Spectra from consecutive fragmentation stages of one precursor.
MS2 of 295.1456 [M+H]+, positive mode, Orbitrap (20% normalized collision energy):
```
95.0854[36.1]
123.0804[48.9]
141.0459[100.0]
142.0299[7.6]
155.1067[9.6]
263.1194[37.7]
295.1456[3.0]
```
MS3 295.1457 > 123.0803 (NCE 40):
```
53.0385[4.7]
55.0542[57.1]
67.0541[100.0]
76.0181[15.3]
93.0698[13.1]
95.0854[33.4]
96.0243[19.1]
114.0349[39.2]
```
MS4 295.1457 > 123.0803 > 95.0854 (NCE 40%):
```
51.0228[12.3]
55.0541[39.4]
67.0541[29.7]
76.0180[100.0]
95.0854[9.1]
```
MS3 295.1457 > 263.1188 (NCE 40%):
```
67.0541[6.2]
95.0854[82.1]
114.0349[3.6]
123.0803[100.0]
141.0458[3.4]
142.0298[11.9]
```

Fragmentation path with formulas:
C15H20FN2O3+ -(C7H9FN2O2)-> C8H11O+ -(CO)-> C7H11+
C15H20FN2O3+ -(CH4O)-> C14H16FN2O2+
Predicted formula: C15H19FN2O3
Canonical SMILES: COC(=O)C1CCCCC1(C)NC(=O)c1ccc(F)cn1
